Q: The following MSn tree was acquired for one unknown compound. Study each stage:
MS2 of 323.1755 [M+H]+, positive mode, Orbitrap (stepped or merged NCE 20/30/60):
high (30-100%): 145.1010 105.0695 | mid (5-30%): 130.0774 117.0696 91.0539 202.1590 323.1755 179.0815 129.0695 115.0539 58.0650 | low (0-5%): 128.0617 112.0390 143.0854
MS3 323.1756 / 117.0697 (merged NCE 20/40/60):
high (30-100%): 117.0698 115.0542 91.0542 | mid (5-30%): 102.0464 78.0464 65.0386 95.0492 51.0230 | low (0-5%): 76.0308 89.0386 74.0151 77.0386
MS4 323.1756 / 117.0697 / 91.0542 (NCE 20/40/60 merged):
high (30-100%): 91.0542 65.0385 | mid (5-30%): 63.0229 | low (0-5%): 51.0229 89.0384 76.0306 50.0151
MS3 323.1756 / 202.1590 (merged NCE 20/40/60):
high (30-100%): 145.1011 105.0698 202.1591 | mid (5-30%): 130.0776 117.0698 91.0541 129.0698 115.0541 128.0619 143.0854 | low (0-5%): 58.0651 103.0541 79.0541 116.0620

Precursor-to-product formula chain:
C20H23N2O2+, minus C11H14N2O2 gives C9H9+, minus C2H2 gives C7H7+
C20H23N2O2+, minus C6H3NO2 gives C14H20N+
Q: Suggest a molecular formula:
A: C20H22N2O2
Q: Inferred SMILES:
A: c1(C(=O)N(C2CC2)C2CC(c3ccccc3C)C2)ncccc1O
Q: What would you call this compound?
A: N-cyclopropyl-3-hydroxy-N-[3-(2-methylphenyl)cyclobutyl]pyridine-2-carboxamide
